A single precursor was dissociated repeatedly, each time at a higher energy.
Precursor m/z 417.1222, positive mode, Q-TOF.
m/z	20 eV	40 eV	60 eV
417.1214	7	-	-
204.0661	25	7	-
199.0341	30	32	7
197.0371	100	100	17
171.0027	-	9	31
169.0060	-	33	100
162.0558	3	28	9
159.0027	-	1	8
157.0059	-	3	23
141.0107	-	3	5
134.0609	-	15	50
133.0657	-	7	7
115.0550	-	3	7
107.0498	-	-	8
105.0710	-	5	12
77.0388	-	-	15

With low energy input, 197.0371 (C10H10ClO2+) is the prominent product ion; with high energy input, 169.0060 (C8H6ClO2+) is.
Which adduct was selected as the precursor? [M+H]+. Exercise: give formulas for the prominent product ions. 204.0661 C11H10NO3+, 197.0371 C10H10ClO2+, 169.0060 C8H6ClO2+, 162.0558 C9H8NO2+, 157.0059 C7H6ClO2+, 134.0609 C8H8NO+, 105.0710 C8H9+, 77.0388 C6H5+. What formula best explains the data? C21H21ClN2O5. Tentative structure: O=C(CCN1C(=O)COc2ccccc21)NCc1cc(Cl)c2c(c1)OCCCO2.
